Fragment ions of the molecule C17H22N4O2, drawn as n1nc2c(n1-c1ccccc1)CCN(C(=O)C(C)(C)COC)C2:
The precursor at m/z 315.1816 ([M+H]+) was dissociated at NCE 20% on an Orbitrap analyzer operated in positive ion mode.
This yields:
315.1816 (Intensität 0.343) C17H23N4O2+ | 214.0977 (Intensität 1.000) | 201.1137 (Intensität 0.084) C11H13N4+ | 162.1277 (Intensität 0.079) | 156.0808 (Intensität 0.976) | 132.1019 (Intensität 0.149) C6H14NO2+ | 87.0804 (Intensität 0.957) C5H11O+ | 72.0809 (Intensität 0.074) C4H10N+
